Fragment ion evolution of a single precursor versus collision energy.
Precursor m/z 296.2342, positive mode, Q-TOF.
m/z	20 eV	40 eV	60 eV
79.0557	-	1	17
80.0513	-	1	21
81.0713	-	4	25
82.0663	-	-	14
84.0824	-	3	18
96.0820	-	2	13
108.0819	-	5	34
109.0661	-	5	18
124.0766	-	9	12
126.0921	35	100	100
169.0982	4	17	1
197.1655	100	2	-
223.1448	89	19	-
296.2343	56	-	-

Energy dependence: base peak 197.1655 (C11H21N2O+) at low CE -> 126.0921 (C7H12NO+) at high CE.
Adduct	[M+H]+
Fragments	223.1448 C12H19N2O2+; 197.1655 C11H21N2O+; 169.0982 C8H13N2O2+; 126.0921 C7H12NO+; 124.0766 C7H10NO+; 109.0661 C7H9O+; 108.0819 C7H10N+; 96.0820 C6H10N+
Formula	C16H29N3O2
Smiles	C1CCC(CC(=O)NCC2CC2)CN1C(=O)NCC(C)C
